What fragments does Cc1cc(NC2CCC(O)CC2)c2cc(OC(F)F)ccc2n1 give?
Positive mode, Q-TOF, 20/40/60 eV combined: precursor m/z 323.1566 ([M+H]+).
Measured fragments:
peak_mz: 146.0848,157.0770,158.0845,175.0875,225.0844,323.1586
Relative intensity: 5,9,17,18,54,100
